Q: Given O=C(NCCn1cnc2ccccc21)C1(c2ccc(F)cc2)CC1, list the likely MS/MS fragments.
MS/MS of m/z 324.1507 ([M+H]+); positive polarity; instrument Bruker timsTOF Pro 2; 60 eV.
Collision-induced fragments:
strong (>30%): 109.045 [C7H6F+] 115.055 [C9H7+] 133.045 [C9H6F+] 135.061 [C9H8F+]
medium (5-30%): 119.061 [C7H7N2+]
weak (<5%): 148.056 [C9H7FN+] 149.065 [C9H8FN+] 150.071 [C9H9FN+] 162.072 [C10H9FN+] 206.099 [C12H13FNO+]
